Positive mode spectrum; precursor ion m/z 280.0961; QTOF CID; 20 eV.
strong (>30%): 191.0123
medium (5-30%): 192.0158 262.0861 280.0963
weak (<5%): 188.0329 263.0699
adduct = [M+H]+
formula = C12H13F4NO2
smiles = CCC(CO)NC(=O)c1ccc(F)cc1C(F)(F)F
